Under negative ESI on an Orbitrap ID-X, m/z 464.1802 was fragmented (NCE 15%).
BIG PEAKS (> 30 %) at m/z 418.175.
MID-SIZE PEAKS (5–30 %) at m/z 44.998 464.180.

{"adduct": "[M+HCOO]-", "neutral_mass": "419.1821", "precursor_ion": "C23H25F3N3O4-", "fragments": "418.175 C22H23F3N3O2-", "neutral_losses": "CH2O2 (formic acid from the adduct) to 418.175", "formula": "C22H24F3N3O2", "rdbe": "11", "groups": "amide; urea; benzene ring; piperidine; trifluoromethyl", "name": "N-METHYL-3-[3-({[4-(TRIFLUOROMETHYL)PHENYL]METHYL}CARBAMOYL)PHENYL]PIPERIDINE-1-CARBOXAMIDE", "smiles": "CNC(=O)N1CCCC(c2cccc(C(=O)NCc3ccc(C(F)(F)F)cc3)c2)C1"}
